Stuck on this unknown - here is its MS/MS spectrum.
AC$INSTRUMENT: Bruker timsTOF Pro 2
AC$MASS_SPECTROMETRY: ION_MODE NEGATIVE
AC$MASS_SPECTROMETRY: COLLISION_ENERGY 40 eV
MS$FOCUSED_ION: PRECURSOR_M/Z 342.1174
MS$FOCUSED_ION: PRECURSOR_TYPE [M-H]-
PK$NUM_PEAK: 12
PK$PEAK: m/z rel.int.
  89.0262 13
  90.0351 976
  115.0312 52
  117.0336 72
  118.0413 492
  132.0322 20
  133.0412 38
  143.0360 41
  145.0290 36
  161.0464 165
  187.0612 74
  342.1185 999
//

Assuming [M-H]-, what neutral mass results? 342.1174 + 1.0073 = 343.1247 Da.
64 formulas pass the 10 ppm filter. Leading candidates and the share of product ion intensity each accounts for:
C17H15F2N5O +0.6 ppm, 100%
C12H21N7OS2 -0.7 ppm, 100%
C11H17N7O6 +1.9 ppm, 100%
C14H16F3N5O2 -2.7 ppm, 100%
C14H22ClN5OS +3.8 ppm, 100%
No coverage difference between C17H15F2N5O and C11H17N7O6 was observed; formula = C17H15F2N5O (+0.6 ppm, RDBE 12).
Annotated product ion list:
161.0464 C7H5N4O-, loss of C10H9F2N
145.0290 C7H3N3O-, loss of C10H11F2N2
143.0360 C7H3N4-, loss of C10H11F2NO
118.0413 C6H4N3-, loss of C11H10F2N2O
90.0351 C6H4N-, loss of C11H10F2N4O
Matched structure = N-[1-(2,4-difluorophenyl)pyrrolidin-3-yl]-1H-1,2,3-benzotriazole-5-carboxamide, C17H15F2N5O, Fc1cc(F)ccc1N1CCC(NC(=O)c2ccc3[nH]nnc3c2)C1
